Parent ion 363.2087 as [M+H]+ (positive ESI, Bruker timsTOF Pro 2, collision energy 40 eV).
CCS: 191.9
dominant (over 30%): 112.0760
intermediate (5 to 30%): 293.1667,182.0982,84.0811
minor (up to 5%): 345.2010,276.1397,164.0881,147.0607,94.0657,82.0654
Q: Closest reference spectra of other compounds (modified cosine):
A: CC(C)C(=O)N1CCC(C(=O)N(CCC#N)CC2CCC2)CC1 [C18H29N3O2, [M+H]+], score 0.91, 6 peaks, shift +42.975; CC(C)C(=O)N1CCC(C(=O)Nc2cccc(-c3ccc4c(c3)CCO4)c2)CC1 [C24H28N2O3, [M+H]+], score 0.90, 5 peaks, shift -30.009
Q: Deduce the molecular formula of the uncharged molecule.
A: C20H27FN2O3
Q: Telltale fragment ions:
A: 84.0811 = tetrahydropyridinium (piperidine type)
Q: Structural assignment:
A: CC(C)C(=O)N1CCC(C(=O)N2CCOC(c3cccc(F)c3)C2)CC1
